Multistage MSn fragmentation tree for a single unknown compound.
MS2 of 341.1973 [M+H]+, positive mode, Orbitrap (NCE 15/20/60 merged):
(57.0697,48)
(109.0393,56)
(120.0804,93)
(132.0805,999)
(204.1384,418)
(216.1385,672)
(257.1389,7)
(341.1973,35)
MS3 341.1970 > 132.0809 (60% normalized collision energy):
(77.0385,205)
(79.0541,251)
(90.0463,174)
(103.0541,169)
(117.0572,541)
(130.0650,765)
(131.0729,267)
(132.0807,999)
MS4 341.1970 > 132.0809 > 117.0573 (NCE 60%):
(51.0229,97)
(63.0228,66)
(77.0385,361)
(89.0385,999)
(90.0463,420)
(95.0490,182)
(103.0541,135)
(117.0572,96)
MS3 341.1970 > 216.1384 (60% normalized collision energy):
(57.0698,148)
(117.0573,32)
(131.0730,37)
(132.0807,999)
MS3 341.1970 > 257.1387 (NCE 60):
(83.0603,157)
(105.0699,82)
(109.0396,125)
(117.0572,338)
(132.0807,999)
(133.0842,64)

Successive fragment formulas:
C19H25N4O2+ -(C10H15N3O2)-> C9H10N+ -(CH3)-> C8H7N+
C19H25N4O2+ -(C5H7N3O)-> C14H18NO+
C19H25N4O2+ -(C5H8O)-> C14H17N4O+
Q: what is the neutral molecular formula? C19H24N4O2
What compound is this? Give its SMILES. CC(C)CC(=O)N1CCc2cc(CNC(=O)c3ccnn3C)ccc21
Which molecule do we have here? 1-METHYL-N-{[1-(3-METHYLBUTANOYL)-2,3-DIHYDRO-1H-INDOL-5-YL]METHYL}-1H-PYRAZOLE-5-CARBOXAMIDE
